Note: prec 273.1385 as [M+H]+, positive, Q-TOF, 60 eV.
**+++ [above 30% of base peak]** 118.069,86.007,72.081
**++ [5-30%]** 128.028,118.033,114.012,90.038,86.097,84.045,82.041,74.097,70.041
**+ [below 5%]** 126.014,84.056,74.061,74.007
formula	C11H20N4O2S
name	N,N-diethyl-2-{[4-(2-methoxyethyl)-4H-1,2,4-triazol-3-yl]sulfanyl}acetamide
smiles	C(=O)(CSc1nncn1CCOC)N(CC)CC
